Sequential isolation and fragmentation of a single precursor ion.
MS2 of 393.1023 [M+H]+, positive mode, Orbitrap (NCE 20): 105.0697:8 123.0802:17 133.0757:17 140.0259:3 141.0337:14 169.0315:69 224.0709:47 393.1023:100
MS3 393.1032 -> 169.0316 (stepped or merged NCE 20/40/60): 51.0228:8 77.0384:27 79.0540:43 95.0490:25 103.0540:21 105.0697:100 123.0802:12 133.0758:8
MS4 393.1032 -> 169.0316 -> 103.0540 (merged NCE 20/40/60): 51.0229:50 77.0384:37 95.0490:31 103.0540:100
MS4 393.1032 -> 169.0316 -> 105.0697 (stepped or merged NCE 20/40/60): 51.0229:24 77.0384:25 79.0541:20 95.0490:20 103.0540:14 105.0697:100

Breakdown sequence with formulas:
C19H22ClN2O3S+ -(C11H13ClN2O)-> C8H9O2S+ -(H2O2S)-> C8H7+
C19H22ClN2O3S+ -(C11H13ClN2O)-> C8H9O2S+ -(O2S)-> C8H9+
{"formula": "C19H21ClN2O3S", "smiles": "Cc1ccc(S(=O)(=O)NCC2CC(=O)N(c3ccc(Cl)cc3)C2)c(C)c1"}
